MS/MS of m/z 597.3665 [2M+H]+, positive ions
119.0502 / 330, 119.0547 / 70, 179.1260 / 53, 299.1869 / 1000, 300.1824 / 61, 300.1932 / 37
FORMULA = C17H22N4O
SMILES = CCn1cnnc1C1CCN(C(=O)c2ccccc2C)CC1
INSTRUMENT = Bruker timsTOF Pro 2
COLLISION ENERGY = 40 eV
CCS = 244.7
